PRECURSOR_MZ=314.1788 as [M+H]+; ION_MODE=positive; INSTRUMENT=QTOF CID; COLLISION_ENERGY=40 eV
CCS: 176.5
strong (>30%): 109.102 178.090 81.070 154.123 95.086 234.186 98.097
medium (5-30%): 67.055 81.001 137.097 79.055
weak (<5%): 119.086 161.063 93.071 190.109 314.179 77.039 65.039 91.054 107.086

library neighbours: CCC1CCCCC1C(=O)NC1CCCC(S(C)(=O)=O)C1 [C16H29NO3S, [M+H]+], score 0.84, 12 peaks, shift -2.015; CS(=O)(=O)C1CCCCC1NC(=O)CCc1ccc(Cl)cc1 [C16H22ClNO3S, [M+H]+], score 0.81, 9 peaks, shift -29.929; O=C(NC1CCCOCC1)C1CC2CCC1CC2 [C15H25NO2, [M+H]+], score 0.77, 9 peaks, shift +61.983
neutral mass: 313.1712
candidate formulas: C16H27NO3S (+1.1 ppm), C16H24FNO4 (+8.3 ppm), C13H29Cl2N3O (+8.8 ppm); 23 CHNOPSFCl formulas within 10 ppm
formula: C16H27NO3S
smiles: CS(=O)(=O)C1CCCC(NC(=O)CC2CC3CCC2C3)C1
